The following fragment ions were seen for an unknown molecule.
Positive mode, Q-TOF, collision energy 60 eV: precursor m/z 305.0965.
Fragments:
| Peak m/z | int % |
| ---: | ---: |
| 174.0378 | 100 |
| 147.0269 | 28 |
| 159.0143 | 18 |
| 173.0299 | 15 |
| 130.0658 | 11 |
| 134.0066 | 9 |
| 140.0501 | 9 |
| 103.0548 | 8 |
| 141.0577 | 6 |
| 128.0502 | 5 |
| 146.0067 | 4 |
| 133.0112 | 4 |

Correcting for [M+H]+, the parent compound comes out at 305.0965 - 1.0073 = 304.0892 Da.
62 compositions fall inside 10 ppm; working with C15H16N2O3S (+3.5 ppm; RDBE 9).
Identify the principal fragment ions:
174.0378 C10H8NS+, loss of C5H9NO3
173.0299 C10H7NS+, loss of C5H10NO3
159.0143 C9H5NS+, loss of C6H12NO3
140.0501 C10H6N+, loss of C5H11NO3S
130.0658 C9H8N+, loss of C6H9NO3S
128.0502 C9H6N+, loss of C6H11NO3S
Result: 4-{[3-(4-methyl-1,3-thiazol-2-yl)phenyl]formamido}butanoic acid | C15H16N2O3S | Cc1csc(-c2cccc(C(=O)NCCCC(=O)O)c2)n1
